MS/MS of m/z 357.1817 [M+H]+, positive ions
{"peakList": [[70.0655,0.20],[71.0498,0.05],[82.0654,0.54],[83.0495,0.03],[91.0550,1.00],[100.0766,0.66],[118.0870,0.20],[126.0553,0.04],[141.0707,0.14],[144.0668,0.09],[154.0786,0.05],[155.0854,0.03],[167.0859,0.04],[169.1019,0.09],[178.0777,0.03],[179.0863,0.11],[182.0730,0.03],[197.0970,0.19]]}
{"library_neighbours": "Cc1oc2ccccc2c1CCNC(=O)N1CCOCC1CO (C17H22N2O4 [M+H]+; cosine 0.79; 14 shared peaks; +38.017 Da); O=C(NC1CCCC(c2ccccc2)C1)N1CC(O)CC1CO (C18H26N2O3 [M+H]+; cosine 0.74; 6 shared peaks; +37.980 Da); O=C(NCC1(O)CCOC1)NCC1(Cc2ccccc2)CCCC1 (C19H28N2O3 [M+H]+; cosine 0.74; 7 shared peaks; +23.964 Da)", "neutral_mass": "356.1736", "formula": "C20H24N2O4", "fragments": "100.0766 C5H10NO+; 91.0550 C7H7+; 82.0654 C5H8N+", "smiles": "O=C(NCc1cccc(OCc2ccccc2)c1)N1CCC(O)(CO)C1", "instrument": "Bruker timsTOF Pro 2", "collision_energy": "40 eV", "ccs": "186.6"}
